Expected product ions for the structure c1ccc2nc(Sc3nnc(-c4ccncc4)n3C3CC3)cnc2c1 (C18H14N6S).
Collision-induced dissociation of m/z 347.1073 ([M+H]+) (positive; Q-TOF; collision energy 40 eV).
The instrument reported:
tall, over 30%: [347.1072 [C18H15N6S+], 305.0606 [C15H9N6S+], 248.0936, 157.0767, 149.0176, 144.0562, 129.0451 [C8H5N2+], 105.0449]
medium, 5 to 30%: [307.0720, 278.0613, 277.0549, 203.0384 [C9H7N4S+], 202.0310 [C9H6N4S+], 179.0386 [C7H7N4S+], 178.0314 [C7H6N4S+], 174.0251, 169.0759, 123.0141, 117.0452, 79.0416 [C5H5N+]]
